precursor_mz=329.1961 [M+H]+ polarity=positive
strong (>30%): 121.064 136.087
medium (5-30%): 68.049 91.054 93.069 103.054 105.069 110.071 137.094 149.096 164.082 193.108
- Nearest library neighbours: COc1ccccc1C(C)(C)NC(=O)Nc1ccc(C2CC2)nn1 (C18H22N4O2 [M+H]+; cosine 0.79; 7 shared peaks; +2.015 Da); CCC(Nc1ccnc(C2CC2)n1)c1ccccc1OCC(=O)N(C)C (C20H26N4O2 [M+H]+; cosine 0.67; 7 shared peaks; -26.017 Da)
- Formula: C18H24N4O2
- Main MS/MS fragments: 193.108 C9H13N4O+, 164.082 C8H10N3O+, 149.096 C10H13O+, 137.094 C7H11N3+, 136.087 C7H10N3+, 121.064 C8H9O+, 110.071 C5H8N3+, 93.069 C7H9+
- Which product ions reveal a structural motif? 91.054 = benzyl/tropylium
- Top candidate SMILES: C1CC(C(=O)NCCc2ccccc2OCC)Cn2nc(C)nc21
- Instrument: Orbitrap ID-X
- Which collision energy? 60% (normalized)
